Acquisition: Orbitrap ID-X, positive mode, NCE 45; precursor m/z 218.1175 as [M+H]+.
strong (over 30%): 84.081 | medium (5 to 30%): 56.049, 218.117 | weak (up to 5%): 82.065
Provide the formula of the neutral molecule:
C13H15NO2
Can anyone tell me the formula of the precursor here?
C13H16NO2+
Peak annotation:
84.081 C5H10N+, 82.065 C5H8N+, 56.049 C3H6N+
Is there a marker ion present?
84.081 = tetrahydropyridinium (piperidine type)
Q: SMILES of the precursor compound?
O=C1C=C2C=CC3CC2(O1)C1CCCCN31
Name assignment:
Securinine
Reported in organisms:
Flueggea suffruticosa, Flueggea virosa, Margaritaria indica, Margaritaria discoidea
